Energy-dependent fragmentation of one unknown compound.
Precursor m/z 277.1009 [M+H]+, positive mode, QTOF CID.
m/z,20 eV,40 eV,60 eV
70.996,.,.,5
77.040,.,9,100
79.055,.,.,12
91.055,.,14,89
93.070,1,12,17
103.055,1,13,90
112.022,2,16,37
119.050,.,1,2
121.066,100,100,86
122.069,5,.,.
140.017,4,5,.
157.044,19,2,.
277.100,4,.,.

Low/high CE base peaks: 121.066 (C8H9O+) / 77.040 (C6H5+).
fragments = 157.044 C6H9N2OS+, 121.066 C8H9O+, 112.022 C5H6NS+, 103.055 C8H7+, 93.070 C7H9+, 91.055 C7H7+, 79.055 C6H7+, 77.040 C6H5+
formula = C14H16N2O2S
smiles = Cc1nc(CC(=O)NC2CCCc3occc32)cs1
